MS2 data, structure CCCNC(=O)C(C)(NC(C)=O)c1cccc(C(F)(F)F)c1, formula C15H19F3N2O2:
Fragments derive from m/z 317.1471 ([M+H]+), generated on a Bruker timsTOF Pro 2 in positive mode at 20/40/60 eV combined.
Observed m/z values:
above 30% of base peak: 188.0689. 5-30%: 230.0791, 230.1152, 258.1095. below 5%: 171.0426, 258.0731, 275.1374.
Collision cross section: 169.0
